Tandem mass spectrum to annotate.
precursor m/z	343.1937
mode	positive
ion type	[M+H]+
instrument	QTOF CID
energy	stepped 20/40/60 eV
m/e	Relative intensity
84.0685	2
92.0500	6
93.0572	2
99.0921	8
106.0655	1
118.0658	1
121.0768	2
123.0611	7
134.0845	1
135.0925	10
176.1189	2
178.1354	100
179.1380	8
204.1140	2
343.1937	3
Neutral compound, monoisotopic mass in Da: 342.1856. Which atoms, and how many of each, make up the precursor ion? C19H24FN4O+. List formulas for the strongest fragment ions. 123.0611 C8H8F+; 99.0921 C5H11N2+; 92.0500 C6H6N+. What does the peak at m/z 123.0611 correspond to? C8H8F+. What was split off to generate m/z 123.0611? C11H16N4O. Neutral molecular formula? C19H23FN4O. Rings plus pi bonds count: 10. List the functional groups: tertiary amine; urea; benzene ring; pyridine; piperazine; aryl fluoride. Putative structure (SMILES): Cc1cc(CNC(=O)N2CCN(Cc3ccccn3)CC2)ccc1F.
